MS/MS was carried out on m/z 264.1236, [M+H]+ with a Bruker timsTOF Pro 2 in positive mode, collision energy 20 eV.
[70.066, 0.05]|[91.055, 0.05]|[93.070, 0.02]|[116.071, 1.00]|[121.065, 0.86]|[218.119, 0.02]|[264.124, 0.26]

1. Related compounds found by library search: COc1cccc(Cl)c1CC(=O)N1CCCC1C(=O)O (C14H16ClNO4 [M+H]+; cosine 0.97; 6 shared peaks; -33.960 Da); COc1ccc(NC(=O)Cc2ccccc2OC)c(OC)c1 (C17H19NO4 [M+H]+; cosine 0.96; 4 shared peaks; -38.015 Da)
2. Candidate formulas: C14H17NO4 (+2.1 ppm), C11H18FNO5 (-2.2 ppm), C7H14F5N5 (-2.3 ppm), C15H18FNS (+7.3 ppm), C14H18ClN3 (-9.9 ppm); 15 CHNOPSFCl formulas within 10 ppm
3. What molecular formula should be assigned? C14H17NO4
4. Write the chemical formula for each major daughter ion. 121.065 C8H9O+; 116.071 C5H10NO2+; 91.055 C7H7+; 70.066 C4H8N+
5. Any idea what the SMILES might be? COc1ccccc1CC(=O)N1CCCC1C(=O)O
6. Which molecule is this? (2R)-1-[2-(2-methoxyphenyl)acetyl]pyrrolidine-2-carboxylic acid
